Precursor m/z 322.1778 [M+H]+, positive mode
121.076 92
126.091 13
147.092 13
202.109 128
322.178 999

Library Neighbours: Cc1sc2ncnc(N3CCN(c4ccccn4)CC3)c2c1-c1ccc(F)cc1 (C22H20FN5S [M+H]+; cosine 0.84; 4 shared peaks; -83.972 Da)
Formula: C17H19N7
Precursor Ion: C17H20N7+
Groups: pyridine, piperazine, pyrazole, pyrimidine
Smiles: n1cnc(-n2cc(C)cn2)cc1N1CCN(c2ccccn2)CC1
Instrument: Orbitrap ID-X
Collision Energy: NCE 20%
